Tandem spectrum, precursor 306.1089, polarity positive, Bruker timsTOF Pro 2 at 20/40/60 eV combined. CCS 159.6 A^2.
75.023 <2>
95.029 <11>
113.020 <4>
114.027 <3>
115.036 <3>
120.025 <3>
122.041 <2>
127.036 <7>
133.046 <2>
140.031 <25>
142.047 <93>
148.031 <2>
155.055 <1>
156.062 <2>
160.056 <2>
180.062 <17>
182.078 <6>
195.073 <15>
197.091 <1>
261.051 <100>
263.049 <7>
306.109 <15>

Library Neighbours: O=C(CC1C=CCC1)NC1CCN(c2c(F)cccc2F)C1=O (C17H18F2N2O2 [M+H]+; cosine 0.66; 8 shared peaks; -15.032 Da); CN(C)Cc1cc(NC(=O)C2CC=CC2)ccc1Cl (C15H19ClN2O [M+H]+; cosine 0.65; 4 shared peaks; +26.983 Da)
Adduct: [M+H]+
Neutral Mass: 305.1010
Formula: C12H17F2N3O2S
Groups: aniline nitrogen, sulfonamide, benzene ring, pyrrolidine, aryl fluoride
Smiles: O=S(=O)(NC1CCN(c2ccc(F)cc2F)C1)N(C)C
Name: {[1-(2,4-difluorophenyl)pyrrolidin-3-yl]sulfamoyl}dimethylamine
